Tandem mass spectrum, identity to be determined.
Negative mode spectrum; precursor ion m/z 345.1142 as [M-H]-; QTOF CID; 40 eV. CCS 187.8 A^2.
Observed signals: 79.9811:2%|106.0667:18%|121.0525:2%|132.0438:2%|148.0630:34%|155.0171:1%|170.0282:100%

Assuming [M-H]-, subtracting the adduct gives 345.1142 + 1.0073 = 346.1215 Da for the neutral.
Neutral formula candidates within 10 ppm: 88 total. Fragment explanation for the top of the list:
C15H18N6O2S +0.8 ppm, 100%
C13H20FN4O4P +2.5 ppm, 100%
C12H19FN6O3S -2.5 ppm, 100%
Candidate C15H18N6O2S preferred (+0.8 ppm, RDBE 10); candidates such as C13H20FN4O4P achieve the same coverage only with more heteroatom kinds.
Fragment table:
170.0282 C7H8NO2S-, loss of C8H9N5
148.0630 C6H6N5-, loss of C9H11NO2S
Substructure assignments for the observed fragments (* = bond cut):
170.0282 *NS(=O)(=O)c1ccc(C)cc1
148.0630 *Nc1ccc2nc(C)nn2n1
Solution: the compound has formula C15H18N6O2S and SMILES Cc1ccc(S(=O)(=O)NCCNc2ccc3nc(C)nn3n2)cc1.
